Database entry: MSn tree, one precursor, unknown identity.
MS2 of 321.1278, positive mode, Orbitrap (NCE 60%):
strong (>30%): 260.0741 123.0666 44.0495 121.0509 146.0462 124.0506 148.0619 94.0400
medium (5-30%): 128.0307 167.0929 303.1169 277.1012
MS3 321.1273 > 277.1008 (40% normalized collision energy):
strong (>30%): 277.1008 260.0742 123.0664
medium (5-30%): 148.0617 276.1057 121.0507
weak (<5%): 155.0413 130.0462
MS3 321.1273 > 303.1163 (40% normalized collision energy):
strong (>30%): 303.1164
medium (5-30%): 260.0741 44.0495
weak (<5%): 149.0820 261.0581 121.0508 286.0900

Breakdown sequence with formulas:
C14H15F2N6O+ -(C2H4O)-> C12H11F2N6+
C14H15F2N6O+ -(H2O)-> C14H13F2N6+
Q: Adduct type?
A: [M+H]+
Q: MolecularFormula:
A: C14H14F2N6O
Q: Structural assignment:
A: c12nc(Nc3ccc(F)c(F)c3)nc(NCCO)c1cnn2C
